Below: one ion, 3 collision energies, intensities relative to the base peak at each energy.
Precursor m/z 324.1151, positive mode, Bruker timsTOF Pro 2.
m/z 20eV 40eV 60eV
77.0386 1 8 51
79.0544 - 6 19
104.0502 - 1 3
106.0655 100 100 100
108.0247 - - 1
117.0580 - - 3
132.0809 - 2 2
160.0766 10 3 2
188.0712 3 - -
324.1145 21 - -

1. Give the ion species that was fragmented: [M+H]+
2. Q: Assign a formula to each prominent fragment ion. 106.0655 C7H8N+; 79.0544 C6H7+; 77.0386 C6H5+
3. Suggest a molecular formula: C18H14FN3O2
4. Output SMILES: N#Cc1ccc(F)c(NC(=O)C2CC(=O)N(c3ccccc3)C2)c1
